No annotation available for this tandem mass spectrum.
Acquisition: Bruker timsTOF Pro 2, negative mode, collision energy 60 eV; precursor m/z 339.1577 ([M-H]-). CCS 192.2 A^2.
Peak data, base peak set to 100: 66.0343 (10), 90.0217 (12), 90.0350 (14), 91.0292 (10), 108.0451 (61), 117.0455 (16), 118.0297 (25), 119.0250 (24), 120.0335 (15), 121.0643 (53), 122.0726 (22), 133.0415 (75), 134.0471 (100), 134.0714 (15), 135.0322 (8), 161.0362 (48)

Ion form [M-H]-; neutral M computed as 339.1577 + 1.0073 = 340.1650.
Searched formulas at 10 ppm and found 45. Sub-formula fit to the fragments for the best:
C17H20N6O2 +0.6 ppm, 100%
C14H21FN6O3 -2.8 ppm, 100%
C15H25N4O3P -4.3 ppm, 100%
C16H24N2O6 +4.5 ppm, 100%
While C17H20N6O2 and C16H24N2O6 explain an equal share of the peaks, the assignment goes to C17H20N6O2 (+0.6 ppm, RDBE 11).
Assign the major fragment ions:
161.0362 C8H5N2O2-, loss of C9H14N4
133.0415 C7H5N2O-, loss of C10H14N4O
119.0250 C6H3N2O-, loss of C11H16N4O
118.0297 C7H4NO-, loss of C10H15N5O
108.0451 C6H6NO-, loss of C11H13N5O
Parts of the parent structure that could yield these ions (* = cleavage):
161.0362 *C(=O)Nc1oc(C)c(C)c1C#N
133.0415 *Nc1oc(C)c(C)c1C#N
118.0297 *c1oc(C)c(C)c1C#N
108.0451 *Nc1oc(C)c(C)c1*
Assigned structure C1CC1c1nnc2n1CCN(CC(=O)Nc1oc(C)c(C)c1C#N)C2; molecular formula C17H20N6O2.
